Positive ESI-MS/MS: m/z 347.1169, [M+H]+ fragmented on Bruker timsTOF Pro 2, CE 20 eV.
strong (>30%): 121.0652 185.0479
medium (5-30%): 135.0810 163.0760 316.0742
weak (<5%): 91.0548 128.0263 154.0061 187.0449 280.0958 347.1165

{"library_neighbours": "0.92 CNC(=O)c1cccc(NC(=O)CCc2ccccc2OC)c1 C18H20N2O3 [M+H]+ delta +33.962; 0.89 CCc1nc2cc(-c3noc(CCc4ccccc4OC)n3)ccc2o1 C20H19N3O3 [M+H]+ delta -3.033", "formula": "C18H19ClN2O3", "rdbe": "10", "smiles": "CNC(=O)c1ccc(Cl)c(NC(=O)CCc2ccccc2OC)c1", "name": "4-chloro-3-[3-(2-methoxyphenyl)propanamido]-N-methylbenzamide"}
